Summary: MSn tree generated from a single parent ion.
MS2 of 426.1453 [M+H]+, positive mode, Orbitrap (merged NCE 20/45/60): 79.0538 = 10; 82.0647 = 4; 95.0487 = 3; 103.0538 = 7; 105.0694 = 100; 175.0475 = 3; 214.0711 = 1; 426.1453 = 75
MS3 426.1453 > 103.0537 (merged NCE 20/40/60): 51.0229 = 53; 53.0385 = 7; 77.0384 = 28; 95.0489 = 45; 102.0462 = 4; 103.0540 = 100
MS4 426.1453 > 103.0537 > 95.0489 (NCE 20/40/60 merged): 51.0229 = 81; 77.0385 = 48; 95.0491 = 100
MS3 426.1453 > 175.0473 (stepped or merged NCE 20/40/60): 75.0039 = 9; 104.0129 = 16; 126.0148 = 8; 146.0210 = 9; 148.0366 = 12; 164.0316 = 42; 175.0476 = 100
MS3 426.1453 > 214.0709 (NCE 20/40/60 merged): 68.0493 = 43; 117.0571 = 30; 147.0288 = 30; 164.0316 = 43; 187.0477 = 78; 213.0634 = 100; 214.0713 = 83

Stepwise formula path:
C20H23F3N3O2S+ -(C12H16F3N3O2S)-> C8H7+
C20H23F3N3O2S+ -(C13H17NO2S)-> C7H6F3N2+
Formula: C20H22F3N3O2S
Smiles: O=S(=O)(CCc1ccccc1)N1CCC2CN(c3ccc(C(F)(F)F)cn3)CC21
